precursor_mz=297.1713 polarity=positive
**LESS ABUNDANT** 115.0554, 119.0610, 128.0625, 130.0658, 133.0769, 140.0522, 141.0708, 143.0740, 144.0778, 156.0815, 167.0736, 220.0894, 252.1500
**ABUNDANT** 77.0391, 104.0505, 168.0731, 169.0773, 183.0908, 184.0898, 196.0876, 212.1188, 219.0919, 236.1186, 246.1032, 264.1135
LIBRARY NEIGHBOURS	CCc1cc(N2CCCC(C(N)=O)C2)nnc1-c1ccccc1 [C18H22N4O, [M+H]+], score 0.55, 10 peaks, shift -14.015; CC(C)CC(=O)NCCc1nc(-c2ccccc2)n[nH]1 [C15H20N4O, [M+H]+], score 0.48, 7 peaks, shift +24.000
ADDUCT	[M+H]+
CANDIDATE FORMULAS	C9H22ClFN8 (+0.1 ppm), C17H20N4O (+1.1 ppm), C17H28S2 (+2.6 ppm), C12H20F4N4 (+5.4 ppm), C13H26ClFN2O2 (-9.0 ppm); 19 CHNOPSFCl formulas within 10 ppm
FORMULA	C17H20N4O
SMILES	CCc1cc(N2CCC(C(N)=O)C2)nnc1-c1ccccc1
NAME	1-(5-ethyl-6-phenylpyridazin-3-yl)pyrrolidine-3-carboxamide
INSTRUMENT	Bruker timsTOF Pro 2
COLLISION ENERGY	60 eV
CCS	174.6
